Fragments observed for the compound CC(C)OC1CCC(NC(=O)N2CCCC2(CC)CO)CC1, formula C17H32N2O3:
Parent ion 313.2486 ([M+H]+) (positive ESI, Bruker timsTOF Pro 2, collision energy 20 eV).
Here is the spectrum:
ProductMz Height
313.2493 100
158.1543 94
130.1231 78
156.1024 49
98.0968 17
253.1915 9
81.0702 8
113.0962 8
142.0865 6
112.1123 5
138.0915 5
128.1074 4
95.0856 2
Ion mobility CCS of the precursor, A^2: 179.7
